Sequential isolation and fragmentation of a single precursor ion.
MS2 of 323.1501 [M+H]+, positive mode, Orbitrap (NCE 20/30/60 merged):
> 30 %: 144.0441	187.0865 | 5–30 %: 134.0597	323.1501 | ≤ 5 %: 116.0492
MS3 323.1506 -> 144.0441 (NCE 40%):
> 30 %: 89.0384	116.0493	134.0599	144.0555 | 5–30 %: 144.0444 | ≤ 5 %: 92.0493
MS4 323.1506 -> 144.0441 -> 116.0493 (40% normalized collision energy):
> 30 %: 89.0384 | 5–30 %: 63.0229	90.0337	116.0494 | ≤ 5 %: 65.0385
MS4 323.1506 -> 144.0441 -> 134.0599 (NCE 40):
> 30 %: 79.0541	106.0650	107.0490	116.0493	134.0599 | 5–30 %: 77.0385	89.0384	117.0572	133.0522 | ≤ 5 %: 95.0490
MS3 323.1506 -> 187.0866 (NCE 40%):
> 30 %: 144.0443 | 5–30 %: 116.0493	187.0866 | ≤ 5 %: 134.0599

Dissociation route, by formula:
C18H19N4O2+ -(C9H13N3O)-> C9H6NO+ -(CO)-> C8H6N+
C18H19N4O2+ -(C7H8N2O)-> C11H11N2O+
1. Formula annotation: C18H18N4O2
2. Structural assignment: O=C(NCCn1cnc(C2CC2)cc1=O)c1ccc2cc[nH]c2c1
